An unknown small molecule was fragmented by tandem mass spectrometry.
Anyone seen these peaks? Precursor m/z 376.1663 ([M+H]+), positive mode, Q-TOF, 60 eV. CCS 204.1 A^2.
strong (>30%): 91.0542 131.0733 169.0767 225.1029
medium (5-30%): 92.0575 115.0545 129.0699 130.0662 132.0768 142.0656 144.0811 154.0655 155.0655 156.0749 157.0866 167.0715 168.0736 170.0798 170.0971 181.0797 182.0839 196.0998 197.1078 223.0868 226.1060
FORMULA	C22H21N3O3
SMILES	CC(=O)Nc1ccc(OC(=O)c2nn(-c3ccc(C)cc3)c3c2CCC3)cc1
